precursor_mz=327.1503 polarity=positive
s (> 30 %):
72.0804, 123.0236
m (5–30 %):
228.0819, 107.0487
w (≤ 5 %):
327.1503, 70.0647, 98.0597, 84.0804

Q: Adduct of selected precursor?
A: [M+H]+
Q: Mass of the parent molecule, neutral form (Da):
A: 326.1431
Q: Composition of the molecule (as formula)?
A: C19H19FN2O2
Q: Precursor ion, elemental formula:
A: C19H20FN2O2+
Q: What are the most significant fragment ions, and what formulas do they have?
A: 228.0819 C14H11FNO+, 123.0236 C7H4FO+, 107.0487 C7H7O+, 72.0804 C4H10N+
Q: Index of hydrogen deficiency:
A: 11
Q: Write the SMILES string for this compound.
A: O=C(Nc1ccc(CC(=O)N2CCCC2)cc1)c1cccc(F)c1
Q: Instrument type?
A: Orbitrap ID-X
Q: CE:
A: NCE 45%
